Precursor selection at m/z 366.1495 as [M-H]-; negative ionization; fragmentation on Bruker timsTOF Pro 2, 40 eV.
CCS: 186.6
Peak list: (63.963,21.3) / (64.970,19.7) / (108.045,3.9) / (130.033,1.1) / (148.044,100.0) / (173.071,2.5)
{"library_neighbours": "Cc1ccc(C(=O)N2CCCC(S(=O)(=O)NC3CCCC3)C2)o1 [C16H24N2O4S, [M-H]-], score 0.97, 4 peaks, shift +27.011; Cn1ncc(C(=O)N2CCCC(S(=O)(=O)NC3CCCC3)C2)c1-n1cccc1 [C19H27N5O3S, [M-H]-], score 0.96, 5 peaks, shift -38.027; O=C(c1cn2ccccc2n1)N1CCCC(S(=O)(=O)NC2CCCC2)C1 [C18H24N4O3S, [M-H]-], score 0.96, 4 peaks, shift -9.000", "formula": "C17H25N3O4S", "fragments": "148.044 C5H10NO2S-; 64.970 HO2S-; 63.963 O2S-", "smiles": "COc1ccc(C(=O)N2CCCC(S(=O)(=O)NC3CCCC3)C2)cn1"}
